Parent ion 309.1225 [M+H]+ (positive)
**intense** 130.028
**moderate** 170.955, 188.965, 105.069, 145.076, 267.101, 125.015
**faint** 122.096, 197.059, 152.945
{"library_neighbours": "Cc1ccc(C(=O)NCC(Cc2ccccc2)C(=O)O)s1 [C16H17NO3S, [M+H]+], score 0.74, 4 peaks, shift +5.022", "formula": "C18H16N2O3", "fragments": "267.101 C17H15O3+; 130.028 C8H4NO+; 122.096 C8H12N+; 105.069 C8H9+", "groups": "ester, amide, nitrile, benzene ring", "smiles": "N#Cc1cccc(C(=O)OCC(=O)NCCc2ccccc2)c1", "instrument": "Orbitrap ID-X", "collision_energy": "30% (normalized)"}
